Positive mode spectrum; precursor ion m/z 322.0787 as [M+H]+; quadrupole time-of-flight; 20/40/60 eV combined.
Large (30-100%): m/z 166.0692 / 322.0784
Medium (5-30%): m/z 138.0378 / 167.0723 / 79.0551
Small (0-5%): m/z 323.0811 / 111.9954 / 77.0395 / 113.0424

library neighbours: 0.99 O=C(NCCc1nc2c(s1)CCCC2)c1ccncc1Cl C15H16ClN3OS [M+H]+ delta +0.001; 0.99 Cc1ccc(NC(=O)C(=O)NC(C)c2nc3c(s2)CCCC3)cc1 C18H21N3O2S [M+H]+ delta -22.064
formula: C15H16ClN3OS
fragments: 166.0692 C9H12NS+; 138.0378 C7H8NS+
groups: amide, pyridine, thiazole, aryl chloride
smiles: O=C(NCCc1nc2c(s1)CCCC2)c1ccc(Cl)cn1
